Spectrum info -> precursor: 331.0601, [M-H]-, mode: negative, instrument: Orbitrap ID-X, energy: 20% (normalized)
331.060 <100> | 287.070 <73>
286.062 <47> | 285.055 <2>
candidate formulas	C13H14F6OS (+1.3 ppm), C12H13F5O5 (-2.8 ppm), C20H12O5 (-3.3 ppm), C15H16Cl2F2N2 (+4.6 ppm); 49 CHNOPSFCl formulas within 5 ppm
formula	C20H12O5
fragments	287.070 C19H11O3-; 286.062 C19H10O3-
rdbe	15
groups	lactone; phenol; benzene ring
smiles	O=C1OC2(c3ccc(O)cc3Oc3cc(O)ccc32)c2ccccc21
name	fluorescein
